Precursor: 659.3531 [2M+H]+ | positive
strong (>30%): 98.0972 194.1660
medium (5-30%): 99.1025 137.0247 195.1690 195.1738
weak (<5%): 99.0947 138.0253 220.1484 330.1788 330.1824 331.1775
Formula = C18H23N3O3
Fragments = 194.1660 C11H20N3+; 137.0247 C7H5O3+; 98.0972 C6H12N+
Rdbe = 9
Smiles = Cc1cc(C)n(CC2CCN(C(=O)c3c(O)cccc3O)CC2)n1
Instrument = Bruker timsTOF Pro 2
Collision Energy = 60 eV
Ccs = 252.4
